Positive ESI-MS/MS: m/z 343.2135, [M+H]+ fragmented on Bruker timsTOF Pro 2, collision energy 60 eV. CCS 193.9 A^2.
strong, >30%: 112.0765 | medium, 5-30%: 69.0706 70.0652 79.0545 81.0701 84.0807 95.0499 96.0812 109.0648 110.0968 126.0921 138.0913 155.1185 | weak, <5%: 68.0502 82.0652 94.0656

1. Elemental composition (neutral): C19H26N4O2
2. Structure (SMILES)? CC(C)c1ccc(-c2noc(CN3CCC(CC(N)=O)CC3)n2)cc1
